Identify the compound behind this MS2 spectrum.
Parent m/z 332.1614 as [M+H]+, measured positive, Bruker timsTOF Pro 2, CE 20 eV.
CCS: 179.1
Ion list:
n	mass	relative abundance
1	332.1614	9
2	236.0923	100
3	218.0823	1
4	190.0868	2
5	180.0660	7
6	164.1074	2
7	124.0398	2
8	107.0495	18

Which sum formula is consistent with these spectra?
C17H21N3O4
SMILES:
Cc1cc(C)n(Cc2ccc(C(=O)NC3(CC(=O)O)CCC3)o2)n1
